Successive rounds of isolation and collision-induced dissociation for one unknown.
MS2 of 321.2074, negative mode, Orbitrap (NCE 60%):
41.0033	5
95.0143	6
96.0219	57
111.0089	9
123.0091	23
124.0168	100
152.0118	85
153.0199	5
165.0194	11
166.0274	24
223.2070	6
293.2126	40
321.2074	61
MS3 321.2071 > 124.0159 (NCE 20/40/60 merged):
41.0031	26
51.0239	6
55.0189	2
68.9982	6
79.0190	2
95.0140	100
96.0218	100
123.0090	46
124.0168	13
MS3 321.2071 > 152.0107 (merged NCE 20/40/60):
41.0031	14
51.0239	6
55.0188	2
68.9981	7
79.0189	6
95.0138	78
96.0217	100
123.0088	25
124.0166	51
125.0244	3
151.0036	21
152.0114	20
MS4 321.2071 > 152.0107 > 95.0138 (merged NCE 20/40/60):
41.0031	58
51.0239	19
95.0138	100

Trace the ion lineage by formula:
C19H29O4- -(C13H25O)-> C6H4O3-
C19H29O4- -(C12H25)-> C7H4O4- -(C2HO2)-> C5H3O2-
Question: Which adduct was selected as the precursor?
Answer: [M-H]-
Question: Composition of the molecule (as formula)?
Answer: C19H30O4
Question: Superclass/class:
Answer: Organooxygen compounds
Question: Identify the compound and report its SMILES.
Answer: CCCCCCCCCCCCCC1=C(O)C(=O)C=C(O)C1=O
Question: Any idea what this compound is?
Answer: Rapanone
Question: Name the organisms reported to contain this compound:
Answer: Embelia ribes, Ardisia guianensis and 6 more
